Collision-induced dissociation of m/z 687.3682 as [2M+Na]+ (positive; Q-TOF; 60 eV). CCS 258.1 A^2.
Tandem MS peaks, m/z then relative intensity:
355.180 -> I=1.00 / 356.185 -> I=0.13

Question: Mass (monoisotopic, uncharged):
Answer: 332.1900
Question: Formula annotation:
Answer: C19H25FN2O2
Question: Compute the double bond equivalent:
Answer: 8
